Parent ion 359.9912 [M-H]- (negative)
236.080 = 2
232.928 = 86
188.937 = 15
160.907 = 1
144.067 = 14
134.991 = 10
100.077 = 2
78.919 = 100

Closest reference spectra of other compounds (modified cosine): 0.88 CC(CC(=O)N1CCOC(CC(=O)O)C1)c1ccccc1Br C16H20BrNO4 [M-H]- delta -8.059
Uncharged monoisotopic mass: 360.9983
Formula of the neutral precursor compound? C13H16BrNO4S
The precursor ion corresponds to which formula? C13H15BrNO4S-
DBE: 6
Functional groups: carboxylic acid; amide; morpholine; thiophene; aryl bromide
Deduced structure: O=C(O)CC1CN(C(=O)CCc2cc(Br)cs2)CCO1
Annotated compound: 2-{4-[3-(4-bromothiophen-2-yl)propanoyl]morpholin-2-yl}acetic acid
Which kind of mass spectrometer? Bruker timsTOF Pro 2
Collision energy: 40 eV
CCS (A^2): 175.6
